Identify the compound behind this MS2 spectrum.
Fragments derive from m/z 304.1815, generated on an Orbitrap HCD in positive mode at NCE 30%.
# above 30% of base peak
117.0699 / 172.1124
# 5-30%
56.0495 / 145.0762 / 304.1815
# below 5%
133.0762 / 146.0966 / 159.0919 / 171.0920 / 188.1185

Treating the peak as [M+H]+ leaves a neutral of 304.1815 - 1.0073 = 303.1742 Da.
Q: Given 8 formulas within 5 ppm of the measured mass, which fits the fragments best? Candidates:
C7H20F3N9O -0.2 ppm, 95%
C17H22FN3O -1.5 ppm, 100%
C20H21N3 +2.2 ppm, 100%
C10H19F2N9 +3.5 ppm, 96%
C19H26ClN -3.8 ppm, 92%
Tie-break: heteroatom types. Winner C20H21N3 (+2.2 ppm, RDBE 12); runner-up C17H22FN3O needs more element kinds.
Main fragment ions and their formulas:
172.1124 C12H14N+, loss of C8H8N2
145.0762 C9H9N2+, loss of C11H13N
117.0699 C9H9+, loss of C11H13N3
56.0495 C3H6N+, loss of C17H16N2
Likely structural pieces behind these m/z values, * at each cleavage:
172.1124 *C1CN(C2Cc3ccccc3C2)C1
145.0762 *C(*)n1c(C)nc2ccccc21
117.0699 *C1Cc2ccccc2C1
56.0495 *C1CN(*)C1
Taken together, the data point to Cc1nc2ccccc2n1C1CN(C2Cc3ccccc3C2)C1 (C20H21N3).
